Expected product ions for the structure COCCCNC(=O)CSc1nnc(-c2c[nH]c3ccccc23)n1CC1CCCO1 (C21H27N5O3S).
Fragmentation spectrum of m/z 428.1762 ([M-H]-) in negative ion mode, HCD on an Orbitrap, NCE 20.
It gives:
BEGIN PEAKS
150.0666 0.11 "C7H8N3O-"
267.1245 0.55 "C15H15N4O-"
298.0889 1.00
428.1756 0.71 "C21H26N5O3S-"
END PEAKS
